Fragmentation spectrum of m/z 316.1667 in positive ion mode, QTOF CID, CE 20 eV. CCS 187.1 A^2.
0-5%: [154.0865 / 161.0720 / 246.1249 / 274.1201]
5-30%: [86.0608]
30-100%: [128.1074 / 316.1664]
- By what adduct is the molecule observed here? [M+H]+
- what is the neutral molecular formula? C17H21N3O3
- Which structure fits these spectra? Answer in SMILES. CC(C)N1CCOC(c2nc(-c3ccc4c(c3)CCO4)no2)C1
